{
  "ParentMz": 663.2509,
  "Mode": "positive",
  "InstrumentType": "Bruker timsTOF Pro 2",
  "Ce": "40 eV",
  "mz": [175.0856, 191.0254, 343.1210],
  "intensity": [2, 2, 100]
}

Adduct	[2M+Na]+
Formula	C15H20N4O2S
Smiles	CCOc1ncccc1CNC(=O)NC(C)c1nc(C)cs1
